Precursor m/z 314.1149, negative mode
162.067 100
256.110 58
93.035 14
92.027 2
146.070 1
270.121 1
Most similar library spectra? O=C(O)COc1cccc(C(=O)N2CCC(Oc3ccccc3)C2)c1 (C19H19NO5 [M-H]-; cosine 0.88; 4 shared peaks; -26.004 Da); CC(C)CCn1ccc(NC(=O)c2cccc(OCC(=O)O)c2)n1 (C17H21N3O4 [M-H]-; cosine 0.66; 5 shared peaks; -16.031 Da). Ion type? [M-H]-. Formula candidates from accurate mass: C8H19ClFN7O3 (-0.1 ppm), C16H17N3O4 (+0.9 ppm), C9H23ClN5O3P (-1.7 ppm), C10H26N3O2PS2 (+5.6 ppm), C9H22FN5O2S2 (+7.2 ppm); 44 CHNOPSFCl formulas within 10 ppm. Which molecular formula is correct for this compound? C16H17N3O4. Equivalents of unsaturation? 10. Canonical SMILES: Cc1c(C2CC2)n[nH]c1NC(=O)c1cccc(OCC(=O)O)c1. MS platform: Bruker timsTOF Pro 2. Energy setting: 40 eV. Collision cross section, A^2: 175.8.
